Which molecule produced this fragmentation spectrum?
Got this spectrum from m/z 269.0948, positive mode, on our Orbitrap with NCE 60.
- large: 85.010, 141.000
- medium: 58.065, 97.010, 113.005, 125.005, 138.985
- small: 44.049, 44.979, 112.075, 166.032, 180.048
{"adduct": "[M+H]+", "formula": "C12H16N2O3S", "name": "3-[(2,2-dimethyl-3-oxopiperazin-1-yl)methyl]thiophene-2-carboxylic acid", "smiles": "CC1(C)C(=O)NCCN1Cc1ccsc1C(=O)O"}
